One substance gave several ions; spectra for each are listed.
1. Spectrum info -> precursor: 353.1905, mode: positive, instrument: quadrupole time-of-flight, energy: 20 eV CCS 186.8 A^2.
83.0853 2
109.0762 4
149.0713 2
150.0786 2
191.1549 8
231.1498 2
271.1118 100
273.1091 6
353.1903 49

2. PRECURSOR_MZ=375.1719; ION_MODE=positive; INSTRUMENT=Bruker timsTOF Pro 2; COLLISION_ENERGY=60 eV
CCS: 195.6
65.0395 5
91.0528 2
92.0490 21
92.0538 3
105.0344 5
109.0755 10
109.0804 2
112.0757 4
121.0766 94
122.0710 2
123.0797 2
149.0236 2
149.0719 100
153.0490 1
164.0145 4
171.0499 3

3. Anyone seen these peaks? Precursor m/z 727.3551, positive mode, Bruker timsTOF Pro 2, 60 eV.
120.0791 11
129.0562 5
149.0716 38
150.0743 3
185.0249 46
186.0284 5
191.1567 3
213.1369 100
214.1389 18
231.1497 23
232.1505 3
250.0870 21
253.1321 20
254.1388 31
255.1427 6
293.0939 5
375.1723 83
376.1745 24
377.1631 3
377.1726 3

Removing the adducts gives 352.1832 from 353.1905 as [M+H]+; 352.1827 from 375.1719 as [M+Na]+; 352.1829 from 727.3551 as [2M+Na]+.
formula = C18H28N2O3S
fragments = from the [M+Na]+ precursor, 149.0719 C8H9N2O+, 121.0766 C7H9N2+, 109.0755 C6H9N2+, 92.0490 C6H6N+
smiles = Cc1ccn(C(=O)CS(=O)(=O)CC(C)C)c(=NC2CCCCC2)c1
name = 1-[2-(cyclohexylimino)-4-methyl-1,2-dihydropyridin-1-yl]-2-(2-methylpropanesulfonyl)ethan-1-one
